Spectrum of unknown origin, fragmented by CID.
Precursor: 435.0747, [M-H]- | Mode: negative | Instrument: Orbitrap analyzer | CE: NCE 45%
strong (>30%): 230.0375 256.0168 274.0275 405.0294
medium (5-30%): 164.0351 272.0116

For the [M-H]- case the neutral comes to 435.0747 + 1.0073 = 436.0820 Da.
Of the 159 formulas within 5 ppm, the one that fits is C23H17ClN2O5 (-1.4 ppm, RDBE 16).
Top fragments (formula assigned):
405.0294 C21H10ClN2O5-, loss of C2H6
256.0168 C14H7ClNO2-, loss of C9H9NO3
230.0375 C13H9ClNO-, loss of C10H7NO4
164.0351 C8H6NO3-, loss of C15H10ClNO2
Substructures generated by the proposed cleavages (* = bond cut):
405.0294 *Oc1ccc(O*)c(NC(=O)c2ccc3c(c2)C(=O)N(c2ccc(Cl)cc2)C3=O)c1
256.0168 *c1ccc2c(c1)C(=O)N(c1ccc(Cl)cc1)C2=O
Solution: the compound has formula C23H17ClN2O5 and SMILES c1cc(OC)cc(NC(=O)c2ccc3c(c2)C(=O)N(c2ccc(Cl)cc2)C3=O)c1OC.
